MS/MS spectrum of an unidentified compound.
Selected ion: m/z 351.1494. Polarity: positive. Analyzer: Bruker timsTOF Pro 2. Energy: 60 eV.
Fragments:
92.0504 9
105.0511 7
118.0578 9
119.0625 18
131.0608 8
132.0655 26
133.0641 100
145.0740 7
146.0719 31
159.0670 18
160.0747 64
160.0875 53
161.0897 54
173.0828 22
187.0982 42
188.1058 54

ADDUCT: [M+H-H2O]+
PRECURSOR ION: C24H19N2O+
FORMULA: C24H20N2O2
RDBE: 16
GROUPS: amide, benzene ring
SMILES: NC(=O)C1Cc2ccccc2CN1C(=O)c1ccc2c(c1)Cc1ccccc1-2
